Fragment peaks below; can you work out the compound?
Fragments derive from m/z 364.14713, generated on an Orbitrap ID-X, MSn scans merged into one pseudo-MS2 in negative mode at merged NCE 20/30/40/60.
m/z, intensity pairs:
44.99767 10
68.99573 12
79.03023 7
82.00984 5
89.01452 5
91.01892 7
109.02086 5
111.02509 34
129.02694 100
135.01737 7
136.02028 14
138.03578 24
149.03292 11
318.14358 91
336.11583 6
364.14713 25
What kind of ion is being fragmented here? [M-H]-. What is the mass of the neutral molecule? 365.1540. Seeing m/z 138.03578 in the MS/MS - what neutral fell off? C14H14N2O. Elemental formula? C21H20FN3O2. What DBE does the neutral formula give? 13. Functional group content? amide, benzene ring, pyrazole, aryl fluoride. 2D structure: Cc1nn(CC(=O)NC2CCOc3ccc(F)cc32)cc1-c1ccccc1.
